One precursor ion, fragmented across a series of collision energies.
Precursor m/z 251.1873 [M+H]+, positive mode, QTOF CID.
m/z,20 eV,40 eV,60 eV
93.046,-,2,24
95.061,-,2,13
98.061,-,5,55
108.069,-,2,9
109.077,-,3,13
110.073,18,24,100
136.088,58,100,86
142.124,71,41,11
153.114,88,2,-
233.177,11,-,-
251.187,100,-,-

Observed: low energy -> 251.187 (C13H23N4O+) base peak; high energy -> 110.073 (C5H8N3+) base peak.
- Annotated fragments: 233.177 C13H21N4+, 153.114 C7H13N4+, 142.124 C8H16NO+, 136.088 C7H10N3+, 110.073 C5H8N3+, 109.077 C6H9N2+, 98.061 C5H8NO+, 95.061 C5H7N2+
- Deduce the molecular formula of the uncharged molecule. C13H22N4O
- Putative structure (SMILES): CCC(CC)C(=O)NCCNc1ccc(C)nn1
